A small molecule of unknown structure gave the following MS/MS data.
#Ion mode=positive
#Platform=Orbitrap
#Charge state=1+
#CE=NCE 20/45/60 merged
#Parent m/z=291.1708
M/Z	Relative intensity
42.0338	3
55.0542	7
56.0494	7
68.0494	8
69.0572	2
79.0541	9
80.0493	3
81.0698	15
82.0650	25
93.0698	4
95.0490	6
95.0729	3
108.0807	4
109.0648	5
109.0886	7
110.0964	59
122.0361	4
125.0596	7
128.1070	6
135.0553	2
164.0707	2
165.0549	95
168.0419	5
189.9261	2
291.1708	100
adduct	[M+H]+
formula	C16H22N2O3
groups	amide, methoxy, tertiary amine, benzene ring, piperidine
smiles	COc1ccc(OC)c(C(=O)NC2CN3CCC2CC3)c1
